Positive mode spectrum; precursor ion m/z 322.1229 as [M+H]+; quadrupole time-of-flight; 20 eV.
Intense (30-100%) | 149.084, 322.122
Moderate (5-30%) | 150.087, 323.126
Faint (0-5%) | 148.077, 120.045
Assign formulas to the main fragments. 149.084 C9H11NO+; 148.077 C9H10NO+. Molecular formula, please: C15H19N3O3S. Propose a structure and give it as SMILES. C1C(C)Oc2ccccc2N1S(=O)(=O)c1c[nH]c(C(C)C)n1.
